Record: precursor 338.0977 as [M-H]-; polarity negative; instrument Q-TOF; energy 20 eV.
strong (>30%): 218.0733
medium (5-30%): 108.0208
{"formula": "C15H18FN3O3S", "fragments": "218.0733 C11H9FN3O-, 108.0208 C4H2N3O-", "groups": "amide, sulfone, benzene ring, pyrazole, aryl fluoride", "smiles": "CCS(=O)(=O)CCn1ccc(NC(=O)Cc2cccc(F)c2)n1"}
